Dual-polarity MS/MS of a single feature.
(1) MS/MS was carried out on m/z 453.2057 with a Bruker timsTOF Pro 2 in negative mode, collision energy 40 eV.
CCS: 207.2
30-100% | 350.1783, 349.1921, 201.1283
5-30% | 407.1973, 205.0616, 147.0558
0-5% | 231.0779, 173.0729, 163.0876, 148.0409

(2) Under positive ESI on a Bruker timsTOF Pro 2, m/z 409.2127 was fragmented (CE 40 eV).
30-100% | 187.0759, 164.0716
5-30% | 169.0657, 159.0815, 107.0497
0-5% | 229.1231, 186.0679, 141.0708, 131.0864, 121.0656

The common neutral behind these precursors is 408.2075 from 453.2057 as [M+HCOO]-; 408.2054 from 409.2127 as [M+H]+.
FORMULA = C24H28N2O4
FRAGMENTS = from the [M+H]+ precursor, 187.0759 C12H11O2+; 169.0657 C12H9O+; 164.0716 C9H10NO2+; 159.0815 C11H11O+; 107.0497 C7H7O+
SMILES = CC(C)c1ccc2c(c1)C1(CCO2)CC1C(=O)NCc1cccc(OCC(N)=O)c1
